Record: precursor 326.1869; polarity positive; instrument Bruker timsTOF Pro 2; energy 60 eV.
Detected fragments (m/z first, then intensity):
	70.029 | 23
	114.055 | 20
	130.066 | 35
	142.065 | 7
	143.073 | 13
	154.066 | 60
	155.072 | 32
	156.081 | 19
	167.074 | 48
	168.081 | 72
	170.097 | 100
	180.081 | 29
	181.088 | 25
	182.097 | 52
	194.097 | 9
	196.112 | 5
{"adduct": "[M+H]+", "precursor_ion": "C19H24N3O2+", "formula": "C19H23N3O2", "rdbe": "10", "smiles": "O=C(N1CCOCC1)N1CCC(c2ccnc3ccccc23)CC1"}
